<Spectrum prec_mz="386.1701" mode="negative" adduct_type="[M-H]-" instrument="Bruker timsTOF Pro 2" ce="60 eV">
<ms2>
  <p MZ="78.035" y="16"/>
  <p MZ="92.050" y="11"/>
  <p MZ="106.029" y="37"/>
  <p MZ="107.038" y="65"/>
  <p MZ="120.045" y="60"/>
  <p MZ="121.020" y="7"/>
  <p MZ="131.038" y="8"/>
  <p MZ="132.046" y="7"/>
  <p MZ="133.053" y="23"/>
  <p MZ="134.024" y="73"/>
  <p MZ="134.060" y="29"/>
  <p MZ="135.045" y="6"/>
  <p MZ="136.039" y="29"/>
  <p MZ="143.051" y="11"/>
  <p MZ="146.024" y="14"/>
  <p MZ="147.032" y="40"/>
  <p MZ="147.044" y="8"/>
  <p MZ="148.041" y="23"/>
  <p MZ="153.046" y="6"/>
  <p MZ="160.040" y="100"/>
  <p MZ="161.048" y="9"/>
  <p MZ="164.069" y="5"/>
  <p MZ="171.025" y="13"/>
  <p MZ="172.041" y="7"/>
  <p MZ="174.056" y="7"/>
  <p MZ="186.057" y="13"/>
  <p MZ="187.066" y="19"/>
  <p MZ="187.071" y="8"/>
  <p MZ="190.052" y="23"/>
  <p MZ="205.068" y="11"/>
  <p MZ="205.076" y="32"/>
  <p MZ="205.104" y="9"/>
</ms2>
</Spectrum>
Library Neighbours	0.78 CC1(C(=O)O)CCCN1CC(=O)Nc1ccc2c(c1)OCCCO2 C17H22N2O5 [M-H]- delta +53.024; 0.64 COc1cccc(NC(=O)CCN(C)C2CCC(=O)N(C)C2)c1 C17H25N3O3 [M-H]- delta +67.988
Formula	C18H24F3N3O3
Fragments	160.040 C9H6NO2-, 147.032 C8H5NO2-, 136.039 C7H6NO2-, 134.060 C8H8NO-, 134.024 C7H4NO2-, 120.045 C7H6NO-, 107.038 C6H5NO-, 106.029 C6H4NO-
Smiles	O=C(CN1CCCN(CC(F)(F)F)CC1)Nc1ccc2c(c1)OCCCO2
